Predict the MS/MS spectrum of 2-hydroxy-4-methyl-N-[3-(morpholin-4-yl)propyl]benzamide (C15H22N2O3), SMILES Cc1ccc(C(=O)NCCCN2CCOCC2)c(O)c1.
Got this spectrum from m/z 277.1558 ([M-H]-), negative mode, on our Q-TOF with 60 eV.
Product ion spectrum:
|mz|Int. %|ion|
|:-:|:-:|:-:|
|92.027|23|C6H4O-|
|105.035|4|C7H5O-|
|106.043|30|C7H6O-|
|107.051|100|C7H7O-|
|132.045|4|C8H6NO-|
Collision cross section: 172.0
